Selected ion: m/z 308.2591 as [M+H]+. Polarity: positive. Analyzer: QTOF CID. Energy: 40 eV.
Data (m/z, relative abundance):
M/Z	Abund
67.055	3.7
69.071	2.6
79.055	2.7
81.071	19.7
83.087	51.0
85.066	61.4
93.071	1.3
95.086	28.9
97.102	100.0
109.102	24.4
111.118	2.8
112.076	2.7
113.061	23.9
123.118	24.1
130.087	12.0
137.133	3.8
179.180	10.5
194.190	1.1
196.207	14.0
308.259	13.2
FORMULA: C19H33NO2
SMILES: C1(C2(CNC(=O)C3CCOCC3)CCCCC2)CCCCC1
